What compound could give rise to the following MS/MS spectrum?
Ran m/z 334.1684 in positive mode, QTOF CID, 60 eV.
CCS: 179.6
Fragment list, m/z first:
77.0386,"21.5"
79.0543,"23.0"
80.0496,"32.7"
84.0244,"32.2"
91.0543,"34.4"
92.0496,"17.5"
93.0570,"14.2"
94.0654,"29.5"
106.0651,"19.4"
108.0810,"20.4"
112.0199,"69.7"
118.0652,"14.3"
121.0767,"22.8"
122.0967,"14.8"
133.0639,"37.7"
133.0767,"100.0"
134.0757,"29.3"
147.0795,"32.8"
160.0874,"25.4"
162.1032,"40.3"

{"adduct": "[M+H]+", "formula": "C16H20FN5O2", "smiles": "C(OC)c1n[nH]c(C2CN(C(=O)c3cc(F)c[nH]3)CC2C2CC2)n1"}
